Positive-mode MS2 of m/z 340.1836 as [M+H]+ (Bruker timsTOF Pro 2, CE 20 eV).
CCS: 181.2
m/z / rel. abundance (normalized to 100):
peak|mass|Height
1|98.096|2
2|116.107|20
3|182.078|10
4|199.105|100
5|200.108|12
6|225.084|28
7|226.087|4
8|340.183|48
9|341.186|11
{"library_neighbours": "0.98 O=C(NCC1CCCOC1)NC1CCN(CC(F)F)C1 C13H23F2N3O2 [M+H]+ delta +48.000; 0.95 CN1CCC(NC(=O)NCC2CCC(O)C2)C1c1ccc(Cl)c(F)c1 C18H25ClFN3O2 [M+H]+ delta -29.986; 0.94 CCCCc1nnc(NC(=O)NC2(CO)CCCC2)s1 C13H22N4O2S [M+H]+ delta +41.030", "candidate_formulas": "C12H21N9O3 (-1.2 ppm), C17H23F2N3O2 (+1.4 ppm), C16H31Cl2NO2 (+9.3 ppm); 32 CHNOPSFCl formulas within 10 ppm", "formula": "C17H23F2N3O2", "groups": "alcohol; aniline nitrogen; urea; benzene ring; pyrrolidine; aryl fluoride", "smiles": "O=C(NCC1CCCC1O)NC1CCN(c2ccc(F)cc2F)C1"}
